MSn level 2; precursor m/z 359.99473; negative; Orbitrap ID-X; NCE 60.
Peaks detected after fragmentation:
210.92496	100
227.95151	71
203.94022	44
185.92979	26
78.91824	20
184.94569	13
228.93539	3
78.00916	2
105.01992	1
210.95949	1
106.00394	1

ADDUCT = [M-H]-
NEUTRAL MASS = 361.0022
FORMULA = C10H12BrN5O5
FRAGMENTS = 78.91824 Br-
SMILES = Nc1nc(=O)c2nc(Br)n(C3OC(CO)C(O)C3O)c2[nH]1
NAME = 8-Bromoguanosine
